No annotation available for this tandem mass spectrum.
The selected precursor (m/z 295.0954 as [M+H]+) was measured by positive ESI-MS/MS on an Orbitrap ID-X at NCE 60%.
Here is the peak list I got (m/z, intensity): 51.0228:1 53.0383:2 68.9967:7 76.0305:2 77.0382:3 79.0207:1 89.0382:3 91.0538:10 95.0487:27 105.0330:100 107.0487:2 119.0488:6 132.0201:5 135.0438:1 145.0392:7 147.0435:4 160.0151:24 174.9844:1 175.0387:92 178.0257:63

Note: [M+H]+ assumed; M = 295.0954 - 1.0073 = 294.0881 Da.
The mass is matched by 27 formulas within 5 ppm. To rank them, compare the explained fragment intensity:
C8H12F2N6O4 -2.3 ppm, 97%
C18H14O4 -3.7 ppm, 97%
C9H16FN4O4P -4.1 ppm, 96%
Rather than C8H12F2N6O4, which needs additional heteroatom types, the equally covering C18H14O4 is selected (-3.7 ppm, RDBE 12).
So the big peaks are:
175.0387 C10H7O3+, loss of C8H8O
160.0151 C9H4O3+, loss of C9H11O
105.0330 C7H5O+, loss of C11H10O3; benzoyl
91.0538 C7H7+, loss of C11H8O4
68.9967 C3HO2+, loss of C15H14O2
Annotated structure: Pongamol (C18H14O4), COc1c(C(=O)CC(=O)c2ccccc2)ccc2occc12
Name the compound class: Phenylpropanoids and polyketides > Linear 1,3-diarylpropanoids
What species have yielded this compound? Pongamia pinnata, Tephrosia purpurea and others
